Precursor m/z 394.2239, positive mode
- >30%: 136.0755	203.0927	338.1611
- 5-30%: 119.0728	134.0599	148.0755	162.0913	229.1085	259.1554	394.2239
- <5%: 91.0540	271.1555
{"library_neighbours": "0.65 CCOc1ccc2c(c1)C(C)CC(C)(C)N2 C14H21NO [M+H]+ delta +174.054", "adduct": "[M+H]+", "candidate_formulas": "C13H29FN9O2P (+0.1 ppm), C22H27N5O2 (+0.4 ppm), C10H30F2N9O3P (-2.8 ppm), C21H32ClN3O2 (-4.3 ppm), C19H33F2NO3S (+4.3 ppm); 25 CHNOPSFCl formulas within 5 ppm", "formula": "C22H27N5O2", "precursor_ion": "C22H28N5O2+", "fragments": "338.1611 C18H20N5O2+; 203.0927 C10H11N4O+; 136.0755 C8H10NO+", "smiles": "n1(-c2ccc(N3CCN(c4ccc(O)cc4)CC3)cc2)cnn(C(C)CC)c1=O", "instrument": "Orbitrap ID-X", "collision_energy": "NCE 45%"}
